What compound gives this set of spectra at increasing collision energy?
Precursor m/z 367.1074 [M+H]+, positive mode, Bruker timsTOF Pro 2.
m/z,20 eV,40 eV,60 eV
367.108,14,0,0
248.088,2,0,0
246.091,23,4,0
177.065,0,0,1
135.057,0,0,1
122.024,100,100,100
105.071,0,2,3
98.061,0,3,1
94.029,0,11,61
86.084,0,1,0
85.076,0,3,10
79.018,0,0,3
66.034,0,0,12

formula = C15H18N4O5S
smiles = Cc1noc(C)c1S(=O)(=O)N1CCN(C(=O)c2ccc(O)nc2)CC1
